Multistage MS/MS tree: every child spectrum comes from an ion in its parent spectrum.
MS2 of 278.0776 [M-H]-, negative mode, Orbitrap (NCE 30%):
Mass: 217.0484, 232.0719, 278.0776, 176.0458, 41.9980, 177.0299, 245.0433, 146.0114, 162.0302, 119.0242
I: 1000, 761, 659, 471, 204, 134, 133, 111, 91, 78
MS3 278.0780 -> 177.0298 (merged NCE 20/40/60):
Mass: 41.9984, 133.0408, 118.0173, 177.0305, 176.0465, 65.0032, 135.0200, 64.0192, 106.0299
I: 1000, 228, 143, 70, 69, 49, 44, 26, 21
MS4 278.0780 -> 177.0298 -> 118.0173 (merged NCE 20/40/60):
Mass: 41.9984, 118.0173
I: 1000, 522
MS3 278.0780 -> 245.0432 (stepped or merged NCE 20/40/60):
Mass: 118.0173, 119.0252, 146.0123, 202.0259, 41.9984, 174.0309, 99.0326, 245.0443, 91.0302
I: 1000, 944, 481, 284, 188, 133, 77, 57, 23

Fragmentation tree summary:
C12H12N3O5- -(CH5O)-> C11H7N3O4-
Question: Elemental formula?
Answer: C12H13N3O5
Question: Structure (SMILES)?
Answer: Cc1noc2ncc(C(=O)NCC(C)(O)C(=O)O)cc12
